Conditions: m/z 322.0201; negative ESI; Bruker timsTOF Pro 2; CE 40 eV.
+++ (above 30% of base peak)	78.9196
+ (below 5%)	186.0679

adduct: [M-H]-
formula: C13H14BrN3O2
fragments: 78.9196 Br-
rdbe: 8
smiles: Cc1oc(Br)cc1C(=O)Nc1ccnn1C1CCC1
